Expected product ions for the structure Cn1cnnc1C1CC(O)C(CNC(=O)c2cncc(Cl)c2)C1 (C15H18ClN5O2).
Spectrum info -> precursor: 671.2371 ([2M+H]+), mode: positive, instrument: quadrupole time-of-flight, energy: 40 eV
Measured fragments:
S (> 30 %): m/z 336.1219
M (5–30 %): m/z 318.1108
Ion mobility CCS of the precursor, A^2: 241.3
